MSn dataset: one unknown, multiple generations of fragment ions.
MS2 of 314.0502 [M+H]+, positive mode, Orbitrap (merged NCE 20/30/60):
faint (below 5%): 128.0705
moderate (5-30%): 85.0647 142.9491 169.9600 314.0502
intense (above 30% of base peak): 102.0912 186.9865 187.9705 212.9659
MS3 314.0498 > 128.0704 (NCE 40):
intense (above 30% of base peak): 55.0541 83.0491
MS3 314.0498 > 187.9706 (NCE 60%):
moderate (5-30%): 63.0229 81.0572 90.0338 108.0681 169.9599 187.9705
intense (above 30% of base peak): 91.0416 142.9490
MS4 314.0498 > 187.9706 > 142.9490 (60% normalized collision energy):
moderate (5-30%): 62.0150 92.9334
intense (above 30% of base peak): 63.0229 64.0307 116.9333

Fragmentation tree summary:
C12H17BrN3O2+ -(C6H7BrN2)-> C6H10NO2+
1. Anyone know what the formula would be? C12H16BrN3O2
2. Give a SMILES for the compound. Cc1nc(NC(=O)NCC2CCCO2)ccc1Br
